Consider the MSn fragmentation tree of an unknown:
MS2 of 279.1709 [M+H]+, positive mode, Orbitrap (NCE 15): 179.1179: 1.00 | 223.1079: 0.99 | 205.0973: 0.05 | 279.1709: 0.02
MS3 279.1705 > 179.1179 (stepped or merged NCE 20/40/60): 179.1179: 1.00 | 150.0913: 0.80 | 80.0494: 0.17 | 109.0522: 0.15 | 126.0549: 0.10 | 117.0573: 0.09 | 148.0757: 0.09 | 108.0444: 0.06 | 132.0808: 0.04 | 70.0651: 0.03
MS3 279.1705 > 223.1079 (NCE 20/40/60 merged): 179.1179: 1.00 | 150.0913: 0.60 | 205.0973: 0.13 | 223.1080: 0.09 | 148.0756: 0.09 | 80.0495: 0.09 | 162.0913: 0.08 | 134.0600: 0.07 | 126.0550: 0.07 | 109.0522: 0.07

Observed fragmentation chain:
C15H23N2O3+ -(C5H8O2)-> C10H15N2O+
C15H23N2O3+ -(C4H8)-> C11H15N2O3+
{"formula": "C15H22N2O3", "smiles": "CC(C)(C)OC(=O)N1CCCC(c2cccc(=O)[nH]2)C1"}
